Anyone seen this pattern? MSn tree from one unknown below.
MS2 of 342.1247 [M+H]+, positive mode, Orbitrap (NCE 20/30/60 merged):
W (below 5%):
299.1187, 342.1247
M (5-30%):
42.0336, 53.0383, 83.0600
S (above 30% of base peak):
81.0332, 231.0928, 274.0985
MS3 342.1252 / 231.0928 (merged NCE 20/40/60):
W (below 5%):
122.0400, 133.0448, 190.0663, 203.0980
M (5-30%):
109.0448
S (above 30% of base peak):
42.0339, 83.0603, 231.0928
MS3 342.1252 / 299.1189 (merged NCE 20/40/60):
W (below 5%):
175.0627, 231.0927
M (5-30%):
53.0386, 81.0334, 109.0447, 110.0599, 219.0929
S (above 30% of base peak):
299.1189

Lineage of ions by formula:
C18H17FN3O3+, minus C5H5NO2 gives C13H12FN2O+
C18H17FN3O3+, minus CHNO gives C17H16FN2O2+
Question: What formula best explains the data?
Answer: C18H16FN3O3
Question: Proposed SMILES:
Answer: CN1C(=O)NC(c2ccc(F)cc2)C2=C1CN(Cc1ccco1)C2=O
